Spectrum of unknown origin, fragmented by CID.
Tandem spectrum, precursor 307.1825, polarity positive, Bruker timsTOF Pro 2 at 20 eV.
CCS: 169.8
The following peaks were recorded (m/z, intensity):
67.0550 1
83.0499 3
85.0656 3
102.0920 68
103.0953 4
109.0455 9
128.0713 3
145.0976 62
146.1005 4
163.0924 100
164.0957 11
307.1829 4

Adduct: [M+H]+. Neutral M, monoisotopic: 306.1744. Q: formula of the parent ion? C17H24FN2O2+. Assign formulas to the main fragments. 163.0924 C11H12F+; 145.0976 C6H13N2O2+; 128.0713 C6H10NO2+; 109.0455 C7H6F+; 102.0920 C5H12NO+; 85.0656 C5H9O+; 83.0499 C5H7O+. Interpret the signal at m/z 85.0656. C5H9O+. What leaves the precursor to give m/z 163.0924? C6H12N2O2. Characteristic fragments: 109.0455 = fluorobenzyl. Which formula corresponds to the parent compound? C17H23FN2O2. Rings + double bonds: 7. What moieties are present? urea; benzene ring; aryl fluoride. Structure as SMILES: O=C(NCC1CCOC1)NC1(c2ccc(F)cc2)CCCC1. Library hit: 3-[1-(4-fluorophenyl)cyclopentyl]-1-[(oxolan-3-yl)methyl]urea.
